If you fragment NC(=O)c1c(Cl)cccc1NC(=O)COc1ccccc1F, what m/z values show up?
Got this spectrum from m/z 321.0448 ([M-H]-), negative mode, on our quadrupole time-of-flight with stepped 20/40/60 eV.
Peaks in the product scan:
strong (>30%): 111.0254 [C6H4FO-] 230.0383 [C13H9ClNO-]
medium (5-30%): 209.0118 [C9H6ClN2O2-] 220.0337 258.0327 [C14H9ClNO2-] 278.0390 [C14H10ClFNO2-] 321.0447 [C15H11ClFN2O3-]
weak (<5%): 91.0189 [C6H3O-] 126.0113 [C6H5ClN-] 126.9955 202.0429 303.0352 [C15H9ClFN2O2-]
